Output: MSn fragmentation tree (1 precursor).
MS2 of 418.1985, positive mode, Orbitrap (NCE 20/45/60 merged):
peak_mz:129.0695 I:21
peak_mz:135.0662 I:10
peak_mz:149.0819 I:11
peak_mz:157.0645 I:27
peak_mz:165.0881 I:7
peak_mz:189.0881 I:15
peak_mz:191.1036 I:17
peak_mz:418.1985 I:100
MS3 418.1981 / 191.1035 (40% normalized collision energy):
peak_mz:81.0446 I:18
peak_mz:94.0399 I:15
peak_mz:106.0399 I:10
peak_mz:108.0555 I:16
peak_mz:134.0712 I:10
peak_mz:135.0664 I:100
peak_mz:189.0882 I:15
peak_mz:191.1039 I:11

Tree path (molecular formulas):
C22H24N7O2+, minus C14H13NO2 gives C8H11N6+
ADDUCT: [M+H]+
FORMULA: C22H23N7O2
SMILES: CCn1nnc2c(N3CCN(C(=O)COc4ccc5ccccc5c4)CC3)ncnc21
